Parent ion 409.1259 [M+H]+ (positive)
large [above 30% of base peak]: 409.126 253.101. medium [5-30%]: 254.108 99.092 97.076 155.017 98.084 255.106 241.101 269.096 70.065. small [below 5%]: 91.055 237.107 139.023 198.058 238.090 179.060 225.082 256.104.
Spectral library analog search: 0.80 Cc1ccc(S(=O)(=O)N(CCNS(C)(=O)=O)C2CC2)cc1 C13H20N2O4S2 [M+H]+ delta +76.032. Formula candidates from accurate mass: C12H21F4N4O5P (+0.1 ppm), C19H24N2O4S2 (+2.1 ppm), C10H18F5N8O2P (-5.9 ppm), C16H26Cl2N4O2S (+8.0 ppm); 202 CHNOPSFCl formulas within 10 ppm. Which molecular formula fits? C19H24N2O4S2. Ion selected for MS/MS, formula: C19H25N2O4S2+. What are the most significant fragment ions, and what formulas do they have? 254.108 C12H18N2O2S+; 253.101 C12H17N2O2S+; 99.092 C5H11N2+. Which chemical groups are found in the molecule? sulfonamide, benzene ring, piperazine. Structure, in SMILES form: Cc1ccc(S(=O)(=O)N2CCN(S(=O)(=O)c3ccc(C)cc3)C(C)C2)cc1. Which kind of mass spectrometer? Bruker timsTOF Pro 2. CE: 20 eV. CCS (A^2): 190.0.
